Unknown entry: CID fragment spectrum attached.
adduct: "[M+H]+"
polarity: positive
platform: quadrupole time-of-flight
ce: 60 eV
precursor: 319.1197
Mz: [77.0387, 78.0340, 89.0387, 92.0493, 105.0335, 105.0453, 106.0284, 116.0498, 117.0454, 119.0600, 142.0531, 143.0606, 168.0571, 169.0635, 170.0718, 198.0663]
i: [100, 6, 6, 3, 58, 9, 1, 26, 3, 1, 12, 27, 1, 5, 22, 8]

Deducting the [M+H]+ adduct from the precursor gives 319.1197 - 1.0073 = 318.1124 Da.
Accurate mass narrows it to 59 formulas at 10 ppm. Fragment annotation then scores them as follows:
C9H16FN8O2P +2.0 ppm, 100%
C18H14N4O2 +2.4 ppm, 99%
C13H15ClN8 +5.0 ppm, 99%
Same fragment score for C18H14N4O2 and C9H16FN8O2P; reported formula C18H14N4O2 (error +2.4 ppm, RDBE 14).
Fragment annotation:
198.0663 C11H8N3O+, loss of C7H7NO
170.0718 C10H8N3+, loss of C8H7NO2
105.0453 C6H5N2+, loss of C12H10N2O2
105.0335 C7H5O+, loss of C11H10N4O; benzoyl
77.0387 C6H5+, loss of C12H10N4O2; phenyl
Fragment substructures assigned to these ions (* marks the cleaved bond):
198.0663 *c1ccc(NC(=O)c2cccnc2)cn1
105.0335 *C(=O)c1ccccc1
77.0387 *c1ccccc1
The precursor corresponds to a C18H14N4O2 species with structure O=C(Nc1ccc(NC(=O)c2ccccc2)nc1)c1cccnc1.
